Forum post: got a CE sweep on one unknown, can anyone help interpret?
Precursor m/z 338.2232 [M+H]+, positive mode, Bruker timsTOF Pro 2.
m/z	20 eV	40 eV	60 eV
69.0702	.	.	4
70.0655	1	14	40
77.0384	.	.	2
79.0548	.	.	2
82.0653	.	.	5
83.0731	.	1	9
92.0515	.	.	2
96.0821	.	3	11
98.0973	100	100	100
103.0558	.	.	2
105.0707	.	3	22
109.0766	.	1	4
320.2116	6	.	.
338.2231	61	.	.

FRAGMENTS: 105.0707 C8H9+, 98.0973 C6H12N+, 96.0821 C6H10N+, 70.0655 C4H8N+
FORMULA: C21H27N3O
SMILES: Cc1ccc(CC(=O)Nc2ccccc2NC2CCN(C)CC2)cc1
